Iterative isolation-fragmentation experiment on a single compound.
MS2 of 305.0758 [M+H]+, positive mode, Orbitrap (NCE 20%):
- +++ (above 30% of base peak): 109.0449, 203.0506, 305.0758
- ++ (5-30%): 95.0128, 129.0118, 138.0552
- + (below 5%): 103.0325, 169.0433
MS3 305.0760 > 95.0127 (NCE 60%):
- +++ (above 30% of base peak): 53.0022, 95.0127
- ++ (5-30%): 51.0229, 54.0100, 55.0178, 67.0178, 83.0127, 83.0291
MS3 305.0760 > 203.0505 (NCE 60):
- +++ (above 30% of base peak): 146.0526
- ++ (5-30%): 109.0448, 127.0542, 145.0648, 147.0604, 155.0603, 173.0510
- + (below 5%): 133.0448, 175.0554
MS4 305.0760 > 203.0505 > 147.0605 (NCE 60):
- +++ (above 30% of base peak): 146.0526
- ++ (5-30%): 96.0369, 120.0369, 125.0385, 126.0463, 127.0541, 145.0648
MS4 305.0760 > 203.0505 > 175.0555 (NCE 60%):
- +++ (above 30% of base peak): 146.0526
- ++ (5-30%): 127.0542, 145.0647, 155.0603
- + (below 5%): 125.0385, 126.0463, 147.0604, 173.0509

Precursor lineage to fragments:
C15H14FN2O2S+ -(C10H11FN2S)-> C5H3O2+
formula: C15H13FN2O2S
smiles: O=C(c1ccco1)N1CCN=C1SCc1cccc(F)c1
